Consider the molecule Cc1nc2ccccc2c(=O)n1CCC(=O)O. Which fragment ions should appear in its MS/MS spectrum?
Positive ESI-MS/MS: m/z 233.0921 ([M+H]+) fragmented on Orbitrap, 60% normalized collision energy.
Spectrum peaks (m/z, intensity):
<mz>42.0337 45.0333 65.0383 73.0281 92.0492 116.0493 118.0649 120.0442 144.0443 161.0709</mz>
<height>8 3 5 4 31 3 5 34 8 100</height>
